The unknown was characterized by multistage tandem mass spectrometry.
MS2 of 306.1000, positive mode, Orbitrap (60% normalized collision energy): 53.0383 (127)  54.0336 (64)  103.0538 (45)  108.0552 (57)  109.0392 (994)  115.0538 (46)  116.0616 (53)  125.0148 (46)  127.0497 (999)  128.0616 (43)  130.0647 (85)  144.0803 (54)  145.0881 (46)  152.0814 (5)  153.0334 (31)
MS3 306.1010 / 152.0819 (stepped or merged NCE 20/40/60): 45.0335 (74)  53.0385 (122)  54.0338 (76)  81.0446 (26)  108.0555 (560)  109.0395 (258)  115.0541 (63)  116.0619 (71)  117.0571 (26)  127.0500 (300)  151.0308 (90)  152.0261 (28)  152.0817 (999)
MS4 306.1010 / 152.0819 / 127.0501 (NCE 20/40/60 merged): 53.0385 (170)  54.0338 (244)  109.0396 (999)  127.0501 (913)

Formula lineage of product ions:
C15H17ClN3O2+, minus C8H7ClO gives C7H10N3O+
By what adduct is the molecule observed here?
[M+H]+
Anyone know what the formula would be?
C15H16ClN3O2
Proposed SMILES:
Cc1cc(C(=O)N2CCOC(c3ccc(Cl)cc3)C2)n[nH]1
